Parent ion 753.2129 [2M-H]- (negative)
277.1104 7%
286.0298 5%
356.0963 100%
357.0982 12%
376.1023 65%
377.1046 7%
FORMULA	C19H20FNO4S
FRAGMENTS	376.1023 C19H19FNO4S-, 356.0963 C19H18NO4S-
SMILES	Fc1ccc(S(C)(=O)=O)cc1C(=O)N(Cc1cccc(O)c1)CC1CC1
INSTRUMENT	Bruker timsTOF Pro 2
COLLISION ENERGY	20/40/60 eV combined
CCS	259.6
